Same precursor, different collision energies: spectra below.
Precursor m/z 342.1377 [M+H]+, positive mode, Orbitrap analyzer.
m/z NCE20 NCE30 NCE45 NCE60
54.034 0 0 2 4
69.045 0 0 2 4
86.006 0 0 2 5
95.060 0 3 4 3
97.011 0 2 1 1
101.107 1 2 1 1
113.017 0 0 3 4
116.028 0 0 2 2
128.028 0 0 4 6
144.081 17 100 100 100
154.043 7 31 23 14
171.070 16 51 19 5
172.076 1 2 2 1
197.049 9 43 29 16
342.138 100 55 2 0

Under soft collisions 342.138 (C17H20N5OS+) leads; under hard collisions 144.081 (C10H10N+) leads.
{"fragments": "197.049 C7H9N4OS+, 171.070 C6H11N4S+, 154.043 C6H8N3S+, 144.081 C10H10N+", "formula": "C17H19N5OS", "smiles": "Cc1nnc(N2CC(NC(=O)Cc3cn(C)c4ccccc34)C2)s1"}
